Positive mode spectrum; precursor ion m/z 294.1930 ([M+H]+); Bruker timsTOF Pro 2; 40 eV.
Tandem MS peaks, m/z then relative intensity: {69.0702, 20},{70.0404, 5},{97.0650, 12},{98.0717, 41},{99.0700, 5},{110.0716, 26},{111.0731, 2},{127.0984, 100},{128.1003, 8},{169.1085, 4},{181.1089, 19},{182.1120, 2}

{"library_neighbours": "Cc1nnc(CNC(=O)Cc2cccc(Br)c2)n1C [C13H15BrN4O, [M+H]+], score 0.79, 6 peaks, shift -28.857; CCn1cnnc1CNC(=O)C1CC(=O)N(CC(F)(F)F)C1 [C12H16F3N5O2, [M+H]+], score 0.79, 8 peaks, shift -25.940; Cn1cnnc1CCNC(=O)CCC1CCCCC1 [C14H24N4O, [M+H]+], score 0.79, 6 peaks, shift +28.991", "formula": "C14H23N5O2", "smiles": "CCn1cnnc1CNC(=O)CCNC(=O)C1CCCC1"}
